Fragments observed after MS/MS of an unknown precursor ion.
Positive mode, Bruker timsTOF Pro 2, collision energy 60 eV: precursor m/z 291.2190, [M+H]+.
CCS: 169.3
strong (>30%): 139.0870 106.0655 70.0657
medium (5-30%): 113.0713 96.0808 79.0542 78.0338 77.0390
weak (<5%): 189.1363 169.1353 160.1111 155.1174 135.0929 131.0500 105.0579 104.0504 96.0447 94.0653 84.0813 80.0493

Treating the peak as [M+H]+ leaves a neutral of 291.2190 - 1.0073 = 290.2117 Da.
There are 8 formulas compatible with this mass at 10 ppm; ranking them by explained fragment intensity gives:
C16H26N4O +3.7 ppm, 99%
C9H23FN10 +9.0 ppm, 52%
C13H27FN4O2 -0.3 ppm, 32%
C14H31N2O2P -2.0 ppm, 30%
Note: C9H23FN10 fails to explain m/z 169.1353, but C16H26N4O accounts for it as C9H17N2O+.
Note: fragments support C16H26N4O best. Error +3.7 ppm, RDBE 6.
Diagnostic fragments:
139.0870 C7H11N2O+, loss of C9H16N2
113.0713 C5H9N2O+, loss of C11H18N2
106.0655 C7H8N+, loss of C9H19N3O
96.0808 C6H10N+, loss of C10H17N3O
96.0447 C5H6NO+, loss of C11H21N3
79.0542 C6H7+, loss of C10H20N4O
78.0338 C5H4N+, loss of C11H23N3O
77.0390 C6H5+, loss of C10H22N4O
70.0657 C4H8N+, loss of C12H19N3O
Fragments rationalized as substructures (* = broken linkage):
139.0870 *CN1CCC(NC(*)=O)CC1
113.0713 *C(*)NC(=O)NC(C)C
106.0655 *CCc1ccncc1
96.0808 *CN1CCC(*)CC1
Structure: CC(C)NC(=O)NC1CCN(CCc2ccncc2)CC1 (C16H26N4O).
